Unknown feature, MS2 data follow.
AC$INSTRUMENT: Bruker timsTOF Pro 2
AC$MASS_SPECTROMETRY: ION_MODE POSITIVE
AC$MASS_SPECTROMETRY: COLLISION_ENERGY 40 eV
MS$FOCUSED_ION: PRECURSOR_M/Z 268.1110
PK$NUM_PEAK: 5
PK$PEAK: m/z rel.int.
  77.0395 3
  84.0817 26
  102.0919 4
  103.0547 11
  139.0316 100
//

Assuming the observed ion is [M+H]+, M is 268.1110 - 1.0073 = 267.1037 Da.
Mass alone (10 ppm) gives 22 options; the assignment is C14H18ClNO2, error +4.2 ppm, RDBE 6.
Fragment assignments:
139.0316 C8H8Cl+, loss of C6H11NO2
103.0547 C8H7+, loss of C6H12ClNO2
102.0919 C5H12NO+, loss of C9H7ClO
84.0817 C5H10N+, loss of C9H9ClO2; tetrahydropyridinium (piperidine type)
77.0395 C6H5+, loss of C8H14ClNO2; phenyl
The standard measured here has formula C14H18ClNO2 and structure C1C(O)CCCN1C(=O)Cc1c(C)cccc1Cl.
